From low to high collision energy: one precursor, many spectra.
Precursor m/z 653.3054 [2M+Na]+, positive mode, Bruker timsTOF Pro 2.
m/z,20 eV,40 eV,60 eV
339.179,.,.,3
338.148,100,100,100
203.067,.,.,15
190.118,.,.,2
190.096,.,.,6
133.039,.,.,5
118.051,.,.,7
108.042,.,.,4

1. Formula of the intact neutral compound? C17H21N3O3
2. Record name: N-[(2S,3S)-2-(1-methyl-1H-imidazol-2-yl)oxolan-3-yl]-2-(4-methylphenoxy)acetamide
3. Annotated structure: Cc1ccc(OCC(=O)NC2CCOC2c2nccn2C)cc1
